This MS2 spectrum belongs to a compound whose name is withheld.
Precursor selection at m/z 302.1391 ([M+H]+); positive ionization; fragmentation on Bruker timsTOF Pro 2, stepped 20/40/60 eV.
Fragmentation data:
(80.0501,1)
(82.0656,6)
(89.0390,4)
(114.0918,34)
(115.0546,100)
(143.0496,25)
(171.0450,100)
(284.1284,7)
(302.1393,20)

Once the [M+H]+ adduct is accounted for, M = 302.1391 - 1.0073 = 301.1318 Da.
A 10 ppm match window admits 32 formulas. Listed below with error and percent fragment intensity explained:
C10H19N7O2S -0.9 ppm, 91%
C8H21FN5O4P +1.0 ppm, 98%
C17H19NO4 +1.4 ppm, 100%
C10H16FN7O3 +6.5 ppm, 91%
Tie-break: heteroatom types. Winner C17H19NO4 (+1.4 ppm, RDBE 9); runner-up C8H21FN5O4P needs more element kinds.
Main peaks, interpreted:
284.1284 C17H18NO3+, loss of water (H2O)
171.0450 C11H7O2+, loss of C6H13NO2
143.0496 C10H7O+, loss of C7H13NO3
115.0546 C9H7+, loss of C8H13NO4
114.0918 C6H12NO+, loss of C11H8O3
89.0390 C7H5+, loss of C10H15NO4
82.0656 C5H8N+, loss of C12H12O4
Structural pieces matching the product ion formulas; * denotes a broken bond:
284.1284 *CC1CC(OC)CN1C(=O)c1cccc(-c2ccoc2)c1
171.0450 *C(=O)c1cccc(-c2ccoc2)c1
143.0496 *c1cccc(-c2ccoc2)c1
114.0918 *CC1CC(OC)CN1*
Result: [(2S,4S)-1-[3-(furan-3-yl)benzoyl]-4-methoxypyrrolidin-2-yl]methanol | C17H19NO4 | COC1CC(CO)N(C(=O)c2cccc(-c3ccoc3)c2)C1
